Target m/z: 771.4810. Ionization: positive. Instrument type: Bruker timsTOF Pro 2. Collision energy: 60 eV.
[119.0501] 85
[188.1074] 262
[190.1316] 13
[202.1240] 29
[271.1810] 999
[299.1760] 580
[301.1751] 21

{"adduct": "[2M+H]+", "neutral_mass": "385.2365", "formula": "C22H31N3O3", "fragments": "299.1760 C18H23N2O2+; 271.1810 C17H23N2O+; 188.1074 C12H14NO+; 119.0501 C8H7O+", "smiles": "C1CCCN1Cc1cccc(C(=O)N2CCCCC2C(=O)N2CCOCC2)c1"}
